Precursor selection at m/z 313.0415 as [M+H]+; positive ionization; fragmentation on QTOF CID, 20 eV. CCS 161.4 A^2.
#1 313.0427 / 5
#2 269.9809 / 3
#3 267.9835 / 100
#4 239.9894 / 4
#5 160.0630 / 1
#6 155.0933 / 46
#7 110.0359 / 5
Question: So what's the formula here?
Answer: C10H13BrN6O
Question: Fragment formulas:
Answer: 267.9835 C8H7BrN5O+; 239.9894 C7H7BrN5+; 155.0933 C6H11N4O+; 110.0359 C4H4N3O+
Question: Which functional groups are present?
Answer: amide, pyrazole, aryl bromide
Question: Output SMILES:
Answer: CN(C)C(=O)c1cn[nH]c1NCc1[nH]ncc1Br
Question: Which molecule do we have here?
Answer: 5-{[(4-bromo-1H-pyrazol-5-yl)methyl]amino}-N,N-dimethyl-1H-pyrazole-4-carboxamide
